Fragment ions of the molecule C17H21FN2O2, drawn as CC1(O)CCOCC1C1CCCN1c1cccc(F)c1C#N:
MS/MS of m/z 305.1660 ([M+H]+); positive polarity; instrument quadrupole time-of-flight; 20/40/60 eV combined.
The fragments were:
moz = 122.040 | rel_int = 2 | label = C7H5FN+ / moz = 127.029 | rel_int = 3 | label = C8H3N2+ /
moz = 147.036 | rel_int = 17 | label = C8H4FN2+ / moz = 149.051 | rel_int = 9 | label = C8H6FN2+ /
moz = 155.036 | rel_int = 3 / moz = 162.071 | rel_int = 3 | label = C10H9FN+ /
moz = 172.056 | rel_int = 23 | label = C11H7FN+ / moz = 189.083 | rel_int = 100 | label = C11H10FN2+ /
moz = 305.167 | rel_int = 4 | label = C17H22FN2O2+
